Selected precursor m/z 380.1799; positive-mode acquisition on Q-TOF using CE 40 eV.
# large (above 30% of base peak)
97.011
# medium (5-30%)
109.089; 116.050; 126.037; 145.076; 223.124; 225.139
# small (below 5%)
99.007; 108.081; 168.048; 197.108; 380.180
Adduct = [M+H]+
Neutral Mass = 379.1718
Precursor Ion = C22H26N3OS+
Fragments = 225.139 C15H17N2+, 223.124 C15H15N2+, 145.076 C9H9N2+, 126.037 C6H8NS+, 116.050 C8H6N+, 109.089 C7H11N+, 97.011 C5H5S+
Formula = C22H25N3OS
Rdbe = 12
Groups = amide; tertiary amine; nitrile; benzene ring; piperidine; thiophene
Smiles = CC(=O)N(Cc1ccsc1)C1CC12CCN(Cc1ccc(C#N)cc1)CC2
